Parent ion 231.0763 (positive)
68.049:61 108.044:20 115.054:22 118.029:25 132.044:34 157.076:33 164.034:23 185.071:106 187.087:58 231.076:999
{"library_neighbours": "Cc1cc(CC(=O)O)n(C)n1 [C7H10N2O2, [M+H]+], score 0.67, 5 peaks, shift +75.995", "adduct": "[M+H]+", "candidate_formulas": "C12H10N2O3 (-0.5 ppm), C7H11ClN6O (+3.2 ppm), C6H11N6O2P (+4.0 ppm), C5H16ClN4O2P (-4.0 ppm), C6H16Cl2N4O (-4.8 ppm); 9 CHNOPSFCl formulas within 5 ppm", "formula": "C12H10N2O3", "groups": "carboxylic acid, benzene ring, pyrimidine", "smiles": "O=C(O)c1ccc2c(=O)n3c(nc2c1)CCC3", "instrument": "Orbitrap ID-X", "collision_energy": "merged NCE 15/20/60"}
